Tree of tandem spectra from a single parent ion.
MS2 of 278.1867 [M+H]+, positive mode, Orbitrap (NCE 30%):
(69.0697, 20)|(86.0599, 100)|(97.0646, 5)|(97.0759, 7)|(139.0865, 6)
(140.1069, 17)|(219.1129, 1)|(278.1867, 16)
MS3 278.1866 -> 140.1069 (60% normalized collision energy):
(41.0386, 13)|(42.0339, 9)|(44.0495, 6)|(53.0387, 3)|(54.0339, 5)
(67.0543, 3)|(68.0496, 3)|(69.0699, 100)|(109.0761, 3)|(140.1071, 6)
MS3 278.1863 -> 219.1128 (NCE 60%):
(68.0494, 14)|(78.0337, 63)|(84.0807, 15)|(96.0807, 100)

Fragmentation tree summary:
C15H24N3O2+ -(C7H10N2O)-> C8H14NO+
C15H24N3O2+ -(C3H9N)-> C12H15N2O2+
Suggest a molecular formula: C15H23N3O2
Putative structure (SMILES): Cc1n[nH]c(C)c1C1COCCN1C(=O)C1CCCC1
